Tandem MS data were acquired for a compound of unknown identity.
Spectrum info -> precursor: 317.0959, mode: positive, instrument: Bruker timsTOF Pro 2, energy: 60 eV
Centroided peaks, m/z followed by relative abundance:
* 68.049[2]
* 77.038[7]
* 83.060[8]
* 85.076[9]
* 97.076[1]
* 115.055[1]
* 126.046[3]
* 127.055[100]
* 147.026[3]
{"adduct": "[M+H]+", "fragments": "127.055 C10H7+, 85.076 C4H9N2+, 83.060 C4H7N2+, 77.038 C6H5+", "formula": "C16H16N2O3S", "groups": "benzene ring", "smiles": "CCCc1noc(CS(=O)(=O)c2ccc3ccccc3c2)n1"}
